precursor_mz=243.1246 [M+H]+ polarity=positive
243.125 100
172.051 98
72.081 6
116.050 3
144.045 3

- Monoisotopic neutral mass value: 242.1168
- Neutral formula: C13H14N4O
- What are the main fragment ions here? 172.051 C9H6N3O+; 72.081 C4H10N+
- Top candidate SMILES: O=C(c1cc(-c2ccncc2)[nH]n1)N1CCCC1
- Identify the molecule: 4-[3-(pyrrolidine-1-carbonyl)-1H-pyrazol-5-yl]pyridine
- Which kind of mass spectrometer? Bruker timsTOF Pro 2
- Collision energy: 20 eV
- Collision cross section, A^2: 160.3
